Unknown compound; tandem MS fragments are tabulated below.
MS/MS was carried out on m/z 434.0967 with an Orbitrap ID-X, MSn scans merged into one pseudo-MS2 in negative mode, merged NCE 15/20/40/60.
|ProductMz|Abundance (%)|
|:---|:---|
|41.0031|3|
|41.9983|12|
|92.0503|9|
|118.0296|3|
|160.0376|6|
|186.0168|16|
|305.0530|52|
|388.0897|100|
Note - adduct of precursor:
[M+HCOO]-
Which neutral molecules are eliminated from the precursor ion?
CH2O2 (formic acid from the adduct) to 388.0897
Elemental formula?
C19H14F3N3O3
functional_groups:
amide; benzene ring; trifluoromethyl
SMILES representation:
Cc1cc(C(=O)Nc2cccc(C(=O)Nc3cccc(C(F)(F)F)c3)c2)on1
